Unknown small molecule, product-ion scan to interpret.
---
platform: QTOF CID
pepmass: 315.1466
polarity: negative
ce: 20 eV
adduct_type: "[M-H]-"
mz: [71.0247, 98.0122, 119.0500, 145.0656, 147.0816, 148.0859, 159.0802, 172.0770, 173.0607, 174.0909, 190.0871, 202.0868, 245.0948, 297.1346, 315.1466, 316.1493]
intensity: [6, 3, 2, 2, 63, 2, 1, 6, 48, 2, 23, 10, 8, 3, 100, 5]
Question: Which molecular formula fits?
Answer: C16H20N4O3
Question: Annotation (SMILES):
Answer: CN(C)c1noc(CNC(=O)CC2CCOc3ccccc32)n1
